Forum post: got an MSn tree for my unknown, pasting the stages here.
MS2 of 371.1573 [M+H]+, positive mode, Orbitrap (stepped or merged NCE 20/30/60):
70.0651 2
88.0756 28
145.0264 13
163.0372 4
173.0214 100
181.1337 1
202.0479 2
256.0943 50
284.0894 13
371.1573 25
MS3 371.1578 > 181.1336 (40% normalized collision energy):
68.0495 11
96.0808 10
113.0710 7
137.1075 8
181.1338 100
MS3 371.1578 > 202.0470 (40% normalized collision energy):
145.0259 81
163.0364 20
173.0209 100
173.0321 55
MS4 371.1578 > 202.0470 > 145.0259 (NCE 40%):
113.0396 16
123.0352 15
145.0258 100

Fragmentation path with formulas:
C18H22F3N2O3+ -(C8H5F3O2)-> C10H17N2O+
C18H22F3N2O3+ -(C9H15NO2)-> C9H7F3NO+ -(C2H3NO)-> C7H4F3+
Q: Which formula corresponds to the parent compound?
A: C18H21F3N2O3
Q: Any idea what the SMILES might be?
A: O=C(c1cccc(C(F)(F)F)c1)N1CCC(C(=O)N2CCOCC2)CC1
